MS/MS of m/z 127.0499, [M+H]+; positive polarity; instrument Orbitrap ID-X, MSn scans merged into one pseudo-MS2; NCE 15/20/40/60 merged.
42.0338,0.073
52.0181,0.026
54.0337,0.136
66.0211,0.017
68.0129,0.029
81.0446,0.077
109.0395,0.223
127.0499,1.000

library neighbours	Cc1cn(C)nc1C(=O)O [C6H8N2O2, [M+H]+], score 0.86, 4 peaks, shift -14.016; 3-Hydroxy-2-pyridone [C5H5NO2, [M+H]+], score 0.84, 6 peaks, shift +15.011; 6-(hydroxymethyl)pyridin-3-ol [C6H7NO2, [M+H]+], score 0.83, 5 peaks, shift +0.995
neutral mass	126.0429
formula	C5H6N2O2
fragments	109.0395 C5H5N2O+; 81.0446 C4H5N2+
smiles	Cn1cnc(C(=O)O)c1
